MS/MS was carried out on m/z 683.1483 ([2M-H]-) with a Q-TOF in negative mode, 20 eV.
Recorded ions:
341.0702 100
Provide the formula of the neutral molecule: C18H15ClN2O3. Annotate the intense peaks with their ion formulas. 341.0702 C18H14ClN2O3-.
